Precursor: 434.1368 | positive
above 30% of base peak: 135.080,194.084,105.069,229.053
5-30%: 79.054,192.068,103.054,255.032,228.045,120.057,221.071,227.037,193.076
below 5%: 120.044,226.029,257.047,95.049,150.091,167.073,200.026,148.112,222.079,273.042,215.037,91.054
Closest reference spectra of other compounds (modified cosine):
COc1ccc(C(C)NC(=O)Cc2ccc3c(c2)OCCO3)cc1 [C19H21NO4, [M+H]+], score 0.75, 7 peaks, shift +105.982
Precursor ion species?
[M+H]+
Which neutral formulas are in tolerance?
C17H21F2N3O8 (-0.3 ppm), C26H18F3NO2 (+1.3 ppm), C10H24ClF4N7O3S (+2.1 ppm), C23H20ClN5O2 (-2.4 ppm), C16H19F4N7OS (-2.9 ppm); 105 CHNOPSFCl formulas within 5 ppm
What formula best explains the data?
C23H20ClN5O2
Ion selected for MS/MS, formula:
C23H21ClN5O2+
Please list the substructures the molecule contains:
amide; methoxy; benzene ring; pyridine; aryl chloride
What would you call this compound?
1-(4-chlorophenyl)-N-[1-(4-methoxyphenyl)ethyl]-5-(pyridin-3-yl)-1H-1,2,3-triazole-4-carboxamide
What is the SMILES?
COc1ccc(C(C)NC(=O)c2nnn(-c3ccc(Cl)cc3)c2-c2cccnc2)cc1
Instrument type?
Orbitrap ID-X
Collision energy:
60% (normalized)
